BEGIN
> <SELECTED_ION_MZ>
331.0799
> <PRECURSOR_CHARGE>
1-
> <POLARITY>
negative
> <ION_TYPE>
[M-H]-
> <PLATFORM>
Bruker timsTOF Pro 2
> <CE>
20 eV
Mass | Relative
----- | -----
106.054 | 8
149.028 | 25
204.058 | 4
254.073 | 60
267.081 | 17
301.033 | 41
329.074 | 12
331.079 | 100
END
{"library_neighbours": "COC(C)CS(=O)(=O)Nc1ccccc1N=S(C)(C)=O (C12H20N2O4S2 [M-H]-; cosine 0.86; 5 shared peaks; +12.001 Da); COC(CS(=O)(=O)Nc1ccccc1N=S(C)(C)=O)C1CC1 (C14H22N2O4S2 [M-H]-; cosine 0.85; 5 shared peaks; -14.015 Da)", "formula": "C13H20N2O4S2", "smiles": "CS(C)(=O)=Nc1ccccc1NS(=O)(=O)CC1CCCO1"}
